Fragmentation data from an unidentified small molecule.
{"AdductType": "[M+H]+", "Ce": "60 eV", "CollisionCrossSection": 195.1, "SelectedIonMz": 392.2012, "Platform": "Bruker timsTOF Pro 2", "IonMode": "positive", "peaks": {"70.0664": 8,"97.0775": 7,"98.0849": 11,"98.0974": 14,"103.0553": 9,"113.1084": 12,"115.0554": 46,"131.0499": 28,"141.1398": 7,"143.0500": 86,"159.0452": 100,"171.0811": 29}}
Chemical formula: C20H29N3O3S
Enter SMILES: CCOc1ccc(S(=O)(=O)NC(C)CN2CCN(C)CC2)c2ccccc12
